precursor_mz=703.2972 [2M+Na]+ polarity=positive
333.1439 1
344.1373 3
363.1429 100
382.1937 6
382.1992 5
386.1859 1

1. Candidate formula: C18H20N4O3
2. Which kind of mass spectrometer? Bruker timsTOF Pro 2
3. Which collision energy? 20 eV
4. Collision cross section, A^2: 273.7
